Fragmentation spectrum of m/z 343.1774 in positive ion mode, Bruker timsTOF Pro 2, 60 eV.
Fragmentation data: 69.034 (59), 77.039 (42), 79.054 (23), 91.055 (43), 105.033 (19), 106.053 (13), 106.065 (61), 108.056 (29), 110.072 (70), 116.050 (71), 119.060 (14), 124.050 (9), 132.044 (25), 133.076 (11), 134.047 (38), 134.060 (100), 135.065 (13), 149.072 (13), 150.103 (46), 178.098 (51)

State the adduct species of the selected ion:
[M+H]+
Empirical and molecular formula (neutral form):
C18H22N4O3
Name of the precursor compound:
N-{2-[3-(2-acetamidopropan-2-yl)-1,2,4-oxadiazol-5-yl]phenyl}-N-methylcyclopropanecarboxamide
2D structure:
CC(=O)NC(C)(C)c1noc(-c2ccccc2N(C)C(=O)C2CC2)n1
